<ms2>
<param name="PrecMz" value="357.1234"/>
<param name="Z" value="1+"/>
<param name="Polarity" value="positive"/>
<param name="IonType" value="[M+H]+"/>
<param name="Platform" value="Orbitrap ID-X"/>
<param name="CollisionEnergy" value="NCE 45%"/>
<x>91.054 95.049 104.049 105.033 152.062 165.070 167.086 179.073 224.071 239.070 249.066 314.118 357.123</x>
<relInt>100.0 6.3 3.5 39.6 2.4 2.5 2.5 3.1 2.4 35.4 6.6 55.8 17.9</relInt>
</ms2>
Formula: C22H16N2O3
Smiles: O=C(OCc1ccccc1)c1cccc(-c2nnc(-c3ccccc3)o2)c1
Name: benzyl 3-(5-phenyl-1,3,4-oxadiazol-2-yl)benzoate
